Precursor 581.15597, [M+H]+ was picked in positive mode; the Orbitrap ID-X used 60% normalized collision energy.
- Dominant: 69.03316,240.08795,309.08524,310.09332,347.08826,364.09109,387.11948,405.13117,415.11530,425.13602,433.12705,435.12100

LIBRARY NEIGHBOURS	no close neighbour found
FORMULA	C23H26FN6O9P
FRAGMENTS	435.12100 C21H16FN6O4+, 240.08795 C12H10N5O+, 69.03316 C4H5O+
CLASS	Benzenoids > Benzene and substituted derivatives > Aniline and substituted anilines
GROUPS	lactam, methoxy, aniline nitrogen, phosphate, benzene ring, pyridine, pyrimidine
SMILES	COc1cc(Nc2ncc(F)c(Nc3ccc4c(n3)N(COP(=O)(O)O)C(=O)C(C)(C)O4)n2)cc(OC)c1OC
NAME	Fostamatinib
